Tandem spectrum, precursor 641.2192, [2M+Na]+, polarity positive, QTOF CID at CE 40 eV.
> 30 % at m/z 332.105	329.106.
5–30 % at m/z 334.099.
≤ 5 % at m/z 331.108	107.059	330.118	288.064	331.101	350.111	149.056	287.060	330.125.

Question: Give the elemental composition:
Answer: C14H19N3O3S
Question: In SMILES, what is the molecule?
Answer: CCCc1ccc(S(=O)(=O)Nc2nnc(CCC)o2)cc1
